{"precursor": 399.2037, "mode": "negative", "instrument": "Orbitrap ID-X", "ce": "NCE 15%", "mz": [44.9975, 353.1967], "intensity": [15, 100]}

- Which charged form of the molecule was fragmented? [M+HCOO]-
- What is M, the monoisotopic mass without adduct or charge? 354.2056
- Possible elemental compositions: C20H26N4O2 (-0.2 ppm), C11H28FN8O2P (-0.5 ppm), C20H34OS2 (+1.1 ppm), C13H26N10S (-2.2 ppm), C15H27ClN8 (+2.2 ppm); 19 CHNOPSFCl formulas within 5 ppm
- Identify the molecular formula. C20H26N4O2
- Major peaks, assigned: 353.1967 C20H25N4O2-
- Elucidated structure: Cc1cc(C(=O)N2CCC(O)(c3ccccc3)C(N3CCCC3)C2)n[nH]1
- What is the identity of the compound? 1-(3-METHYL-1H-PYRAZOLE-5-CARBONYL)-4-PHENYL-3-(PYRROLIDIN-1-YL)PIPERIDIN-4-OL
